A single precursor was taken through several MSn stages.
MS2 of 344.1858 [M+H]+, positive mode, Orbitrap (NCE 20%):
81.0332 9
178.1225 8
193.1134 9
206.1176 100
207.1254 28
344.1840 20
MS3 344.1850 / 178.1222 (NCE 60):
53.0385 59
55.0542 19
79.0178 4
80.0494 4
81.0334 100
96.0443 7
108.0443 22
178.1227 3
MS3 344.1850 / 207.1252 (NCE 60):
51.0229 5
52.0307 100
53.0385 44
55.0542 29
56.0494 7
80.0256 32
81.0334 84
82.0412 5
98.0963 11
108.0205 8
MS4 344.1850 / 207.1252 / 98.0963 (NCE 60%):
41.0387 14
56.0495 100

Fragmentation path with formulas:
C20H26NO4+, minus C9H10O3 gives C11H16NO+
C20H26NO4+, minus C8H9O2 gives C12H17NO2+, minus C6H5O2 gives C6H12N+
Q: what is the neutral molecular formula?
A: C20H25NO4
Q: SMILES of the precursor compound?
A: CCOc1ccc(OCc2ccc(C(=O)N3CCC(C)CC3)o2)cc1
